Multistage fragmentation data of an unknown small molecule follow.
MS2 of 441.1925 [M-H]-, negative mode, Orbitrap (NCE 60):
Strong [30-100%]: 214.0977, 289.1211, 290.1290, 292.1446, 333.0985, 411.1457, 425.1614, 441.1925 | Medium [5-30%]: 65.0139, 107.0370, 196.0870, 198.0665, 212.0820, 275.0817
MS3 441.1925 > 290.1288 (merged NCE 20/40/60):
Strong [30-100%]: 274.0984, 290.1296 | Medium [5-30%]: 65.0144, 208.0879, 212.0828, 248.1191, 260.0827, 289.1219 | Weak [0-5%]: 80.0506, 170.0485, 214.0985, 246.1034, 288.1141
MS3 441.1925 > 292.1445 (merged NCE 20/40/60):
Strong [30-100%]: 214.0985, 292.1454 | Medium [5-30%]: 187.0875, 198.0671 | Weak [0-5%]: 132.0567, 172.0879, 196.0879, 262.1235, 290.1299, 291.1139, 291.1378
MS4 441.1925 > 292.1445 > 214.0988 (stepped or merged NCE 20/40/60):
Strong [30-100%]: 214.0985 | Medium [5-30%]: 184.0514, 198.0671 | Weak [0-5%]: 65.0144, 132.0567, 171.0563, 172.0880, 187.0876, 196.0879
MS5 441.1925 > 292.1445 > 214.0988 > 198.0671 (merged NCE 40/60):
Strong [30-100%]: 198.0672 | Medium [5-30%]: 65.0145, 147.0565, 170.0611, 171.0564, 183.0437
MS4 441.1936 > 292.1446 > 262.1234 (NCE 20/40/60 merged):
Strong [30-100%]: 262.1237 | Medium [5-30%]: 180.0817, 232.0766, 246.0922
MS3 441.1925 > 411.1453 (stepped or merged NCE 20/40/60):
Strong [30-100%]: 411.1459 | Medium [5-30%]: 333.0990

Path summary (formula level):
C26H25N4O3- -(C8H9NO2)-> C18H16N3O-
C26H25N4O3- -(C8H7NO2)-> C18H18N3O- -(C6H6)-> C12H12N3O- -(CH4)-> C11H8N3O-
C26H25N4O3- -(C8H7NO2)-> C18H18N3O- -(H2N2)-> C18H16NO-
C26H25N4O3- -(C2H6)-> C24H19N4O3-
Question: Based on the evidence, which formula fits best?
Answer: C26H26N4O3
Question: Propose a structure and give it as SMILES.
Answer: COc1cccc(NC(=O)c2cnn3c2NC2=C(C(=O)CC(C)(C)C2)C3c2ccccc2)c1
